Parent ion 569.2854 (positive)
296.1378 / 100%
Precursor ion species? [2M+Na]+. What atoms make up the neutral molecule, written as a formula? C15H19N3O2. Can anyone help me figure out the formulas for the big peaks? 296.1378 C15H19N3NaO2+. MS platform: Bruker timsTOF Pro 2. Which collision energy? 40 eV. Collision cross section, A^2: 242.2.
